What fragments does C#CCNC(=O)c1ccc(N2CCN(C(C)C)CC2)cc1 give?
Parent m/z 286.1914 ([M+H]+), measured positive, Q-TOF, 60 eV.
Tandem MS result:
  119.073   1.00 C8H9N+
  120.081   0.74 C8H10N+
  118.066   0.56 C8H8N+
  201.103   0.40 C12H13N2O+
  145.076   0.37 C9H9N2+
  91.054   0.27
  77.038   0.26 C6H5+
  175.087   0.24 C10H11N2O+
  103.055   0.21 C8H7+
  117.057   0.21 C8H7N+
  130.066   0.18 C9H8N+
  146.061   0.17 C9H8NO+
  132.045   0.15 C8H6NO+
  173.107   0.15 C11H13N2+
  163.087   0.12 C9H11N2O+
  104.050   0.11 C7H6N+
Ion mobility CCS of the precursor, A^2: 181.6
